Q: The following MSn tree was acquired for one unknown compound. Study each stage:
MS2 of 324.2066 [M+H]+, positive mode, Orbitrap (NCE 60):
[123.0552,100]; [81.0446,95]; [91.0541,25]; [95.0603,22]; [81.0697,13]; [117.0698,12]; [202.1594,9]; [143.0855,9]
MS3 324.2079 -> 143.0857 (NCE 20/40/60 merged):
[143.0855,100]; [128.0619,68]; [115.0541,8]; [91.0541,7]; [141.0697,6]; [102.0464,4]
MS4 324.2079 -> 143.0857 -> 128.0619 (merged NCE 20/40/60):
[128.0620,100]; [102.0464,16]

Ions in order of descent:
C20H26N3O+ -(C9H15N3O)-> C11H11+ -(CH3)-> C10H8+
Best-fit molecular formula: C20H25N3O
What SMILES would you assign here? O=C(CCc1ncc[nH]1)N1C2CCC1CC(Cc1ccccc1)C2
